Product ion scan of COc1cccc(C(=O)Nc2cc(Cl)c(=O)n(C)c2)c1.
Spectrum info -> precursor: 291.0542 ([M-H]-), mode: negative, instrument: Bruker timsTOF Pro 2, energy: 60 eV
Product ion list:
30-100% | 168.9816; 139.9782; 92.0274
0-5% | 188.0141; 93.0363
Ion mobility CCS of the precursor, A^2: 169.9
